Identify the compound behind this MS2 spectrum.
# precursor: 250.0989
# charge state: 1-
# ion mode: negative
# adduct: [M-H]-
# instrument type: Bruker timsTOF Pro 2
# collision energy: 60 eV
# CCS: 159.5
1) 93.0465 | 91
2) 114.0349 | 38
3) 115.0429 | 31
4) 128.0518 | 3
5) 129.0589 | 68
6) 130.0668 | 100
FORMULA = C15H13N3O
SMILES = Cc1ccc2cc(C(=O)Nc3ccncc3)[nH]c2c1
